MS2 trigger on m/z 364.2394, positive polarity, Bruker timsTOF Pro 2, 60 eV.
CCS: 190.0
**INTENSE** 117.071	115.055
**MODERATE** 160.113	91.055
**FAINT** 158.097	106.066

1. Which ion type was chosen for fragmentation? [M+H]+
2. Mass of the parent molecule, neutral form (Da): 363.2311
3. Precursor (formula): C23H30N3O+
4. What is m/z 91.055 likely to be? C7H7+
5. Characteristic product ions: 91.055 = benzyl/tropylium
6. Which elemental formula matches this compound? C23H29N3O
7. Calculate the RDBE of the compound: 11
8. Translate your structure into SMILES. CN(CC(=O)NCC1CCN(c2ccccc2)C1)C1Cc2ccccc2C1
